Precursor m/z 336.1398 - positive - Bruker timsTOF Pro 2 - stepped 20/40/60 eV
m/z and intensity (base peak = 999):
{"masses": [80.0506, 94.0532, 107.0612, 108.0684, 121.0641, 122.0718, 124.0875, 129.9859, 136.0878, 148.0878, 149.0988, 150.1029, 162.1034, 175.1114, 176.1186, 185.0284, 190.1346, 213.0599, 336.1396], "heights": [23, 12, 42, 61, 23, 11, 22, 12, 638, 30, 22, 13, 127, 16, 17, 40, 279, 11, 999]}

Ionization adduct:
[M+H]+
Give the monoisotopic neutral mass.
335.1313
Identify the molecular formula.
C16H19ClFN5
Assigned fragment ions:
190.1346 C11H16N3+, 185.0284 C8H7ClFN2+, 162.1034 C9H12N3+, 136.0878 C7H10N3+, 107.0612 C6H7N2+
Detected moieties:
pyridine; piperidine; pyrimidine; aryl fluoride; aryl chloride
Structure, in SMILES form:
N(c1ncc(Cl)cc1F)C1CCN(c2cc(CC)ncn2)CC1
Any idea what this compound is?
5-chloro-N-[1-(6-ethylpyrimidin-4-yl)piperidin-4-yl]-3-fluoropyridin-2-amine
